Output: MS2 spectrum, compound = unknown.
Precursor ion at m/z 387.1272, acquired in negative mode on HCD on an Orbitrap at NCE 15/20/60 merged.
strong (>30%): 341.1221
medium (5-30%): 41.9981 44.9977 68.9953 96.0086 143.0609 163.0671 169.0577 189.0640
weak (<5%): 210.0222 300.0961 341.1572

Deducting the [M+HCOO]- adduct from the precursor gives 387.1272 - 44.9982 = 342.1290 Da.
Formula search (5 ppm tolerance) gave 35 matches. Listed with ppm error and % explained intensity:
C10H18ClF3N8 -1.5 ppm, 88%
C13H22N6OS2 -1.9 ppm, 92%
C13H14N10O2 -3.3 ppm, 83%
C15H17F3N4O2 -4.0 ppm, 97%
In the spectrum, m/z 68.9953 is attributed to CF3- from C15H17F3N4O2, which C13H22N6OS2 cannot reproduce.
Fragment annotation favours C15H17F3N4O2, with a -4.0 ppm error and RDBE of 8.
Fragment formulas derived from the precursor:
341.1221 C15H16F3N4O2-, loss of formic acid from the adduct (CH2O2)
189.0640 C8H8F3N2-, loss of C8H10N2O4
163.0671 C9H8FN2-, loss of C7H10F2N2O4
143.0609 C9H7N2-, loss of C7H11F3N2O4
68.9953 CF3-, loss of C15H18N4O4
Assign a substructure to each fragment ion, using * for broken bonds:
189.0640 *n1nc(C(F)(F)F)c2c1CCCC2
68.9953 *C(F)(F)F
Everything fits Cc1cc(CNC(=O)Cn2nc(C(F)(F)F)c3c2CCCC3)on1, a C15H17F3N4O2 molecule.
